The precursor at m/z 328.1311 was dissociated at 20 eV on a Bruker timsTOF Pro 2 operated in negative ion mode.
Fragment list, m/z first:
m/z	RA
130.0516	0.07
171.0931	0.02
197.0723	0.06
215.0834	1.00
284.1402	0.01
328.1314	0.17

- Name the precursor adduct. [M-H]-
- Predicted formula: C17H19N3O4
- Write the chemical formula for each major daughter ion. 197.0723 C12H9N2O-, 130.0516 C5H8NO3-
- Note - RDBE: 10
- Give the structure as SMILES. O=C(O)C1COCCN1C(=O)CCc1cnn(-c2ccccc2)c1
